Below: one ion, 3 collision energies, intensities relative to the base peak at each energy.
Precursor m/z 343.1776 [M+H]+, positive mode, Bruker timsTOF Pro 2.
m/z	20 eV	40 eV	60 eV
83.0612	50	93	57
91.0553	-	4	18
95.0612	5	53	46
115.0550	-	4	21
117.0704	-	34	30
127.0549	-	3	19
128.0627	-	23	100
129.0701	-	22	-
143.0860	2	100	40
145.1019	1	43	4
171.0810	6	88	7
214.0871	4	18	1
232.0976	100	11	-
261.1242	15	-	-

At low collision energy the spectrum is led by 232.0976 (C13H14NO3+); at high energy, 128.0627 (C10H8+) takes over.
1. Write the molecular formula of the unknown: C18H22N4O3
2. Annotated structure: N1(C(=O)NCc2c[nH]nc2C)CCC(c2ccccc2C(=O)O)CC1
3. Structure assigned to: 2-(1-{[(3-methyl-1H-pyrazol-4-yl)methyl]carbamoyl}piperidin-4-yl)benzoic acid
